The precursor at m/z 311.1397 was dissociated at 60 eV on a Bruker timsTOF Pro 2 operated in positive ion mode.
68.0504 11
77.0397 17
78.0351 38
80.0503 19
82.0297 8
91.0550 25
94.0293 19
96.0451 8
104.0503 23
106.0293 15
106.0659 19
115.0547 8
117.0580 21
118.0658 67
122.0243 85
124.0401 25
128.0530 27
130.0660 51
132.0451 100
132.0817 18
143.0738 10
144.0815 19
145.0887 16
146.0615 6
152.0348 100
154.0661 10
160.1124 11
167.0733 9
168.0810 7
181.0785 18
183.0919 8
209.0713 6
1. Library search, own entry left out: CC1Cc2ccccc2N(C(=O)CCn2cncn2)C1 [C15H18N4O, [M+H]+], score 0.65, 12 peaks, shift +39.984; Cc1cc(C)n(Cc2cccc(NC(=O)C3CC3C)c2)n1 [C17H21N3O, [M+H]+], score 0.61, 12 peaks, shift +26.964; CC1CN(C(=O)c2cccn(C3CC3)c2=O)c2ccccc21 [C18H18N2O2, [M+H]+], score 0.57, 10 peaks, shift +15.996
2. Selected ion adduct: [M+H]+
3. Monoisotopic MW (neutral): 310.1317
4. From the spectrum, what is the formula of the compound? C18H18N2O3
5. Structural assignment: O=C(O)c1cncc(C(=O)N2CCCCCc3ccccc32)c1
6. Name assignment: 5-(1,2,3,4,5,6-hexahydro-1-benzazocine-1-carbonyl)pyridine-3-carboxylic acid
